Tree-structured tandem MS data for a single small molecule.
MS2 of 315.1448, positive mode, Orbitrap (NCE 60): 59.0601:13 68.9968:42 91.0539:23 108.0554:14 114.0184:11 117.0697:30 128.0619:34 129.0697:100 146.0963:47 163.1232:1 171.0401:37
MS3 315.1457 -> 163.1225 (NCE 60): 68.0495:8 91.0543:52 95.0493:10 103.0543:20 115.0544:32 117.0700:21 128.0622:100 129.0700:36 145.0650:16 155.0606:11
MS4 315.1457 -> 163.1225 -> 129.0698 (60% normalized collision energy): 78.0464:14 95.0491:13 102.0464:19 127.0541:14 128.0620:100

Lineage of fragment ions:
C16H19N4O3+ -(C6H4N2O3)-> C10H15N2+ -(H6N2)-> C10H9+
Precursor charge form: [M+H]+. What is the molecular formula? C16H18N4O3. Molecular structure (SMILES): Cn1c(=O)[nH]cc(C(=O)N2CC(N)C(c3ccccc3)C2)c1=O. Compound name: 5-[(3S,4R)-3-amino-4-phenylpyrrolidine-1-carbonyl]-3-methyl-1,2,3,4-tetrahydropyrimidine-2,4-dione.
